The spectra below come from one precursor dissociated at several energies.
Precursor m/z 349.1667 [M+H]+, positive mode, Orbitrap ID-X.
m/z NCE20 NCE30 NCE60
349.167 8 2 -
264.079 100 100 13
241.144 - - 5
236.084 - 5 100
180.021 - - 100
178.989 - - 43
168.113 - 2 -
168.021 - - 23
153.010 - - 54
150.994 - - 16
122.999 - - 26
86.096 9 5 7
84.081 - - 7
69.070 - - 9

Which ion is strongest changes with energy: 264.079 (C14H15ClNO2+) at the low end, 236.084 (C13H15ClNO+) at the high end.
Fragments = 264.079 C14H15ClNO2+; 236.084 C13H15ClNO+; 180.021 C9H7ClNO+; 178.989 C9H4ClO2+; 168.021 C8H7ClNO+; 153.010 C8H6ClO+; 150.994 C8H4ClO+; 122.999 C7H4Cl+
Formula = C19H25ClN2O2
Smiles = O=C(Cc1c(Cl)cccc1C(=O)N1CCCCC1)N1CCCCC1
